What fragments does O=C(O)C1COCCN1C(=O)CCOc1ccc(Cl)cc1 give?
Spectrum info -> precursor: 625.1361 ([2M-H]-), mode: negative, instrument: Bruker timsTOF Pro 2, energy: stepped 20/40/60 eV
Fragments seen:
strong (>30%): 126.995 184.062 312.064
medium (5-30%): 71.014
CCS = 236.7
